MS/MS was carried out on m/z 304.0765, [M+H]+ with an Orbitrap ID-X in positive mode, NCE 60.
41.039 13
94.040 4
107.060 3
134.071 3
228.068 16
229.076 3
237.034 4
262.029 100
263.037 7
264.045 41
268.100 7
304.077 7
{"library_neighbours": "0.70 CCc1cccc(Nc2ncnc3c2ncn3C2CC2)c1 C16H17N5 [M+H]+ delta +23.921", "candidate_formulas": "C9H8F3N7O2 (+0.2 ppm), C14H11ClFN5 (+1.7 ppm), C8H15F2N3O5S (-2.7 ppm), C9H19FNO5PS (-4.4 ppm); 28 CHNOPSFCl formulas within 5 ppm", "formula": "C14H11ClFN5", "fragments": "268.100 C14H11FN5+; 264.045 C11H8ClFN5+; 263.037 C11H7ClFN5+; 262.029 C11H6ClFN5+; 229.076 C11H8FN5+; 228.068 C11H7FN5+; 41.039 C3H5+", "neutral_losses": "ClH (hydrogen chloride) to 268.100", "smiles": "Fc1ccc(Nc2ncnc3c2ncn3C2CC2)cc1Cl"}
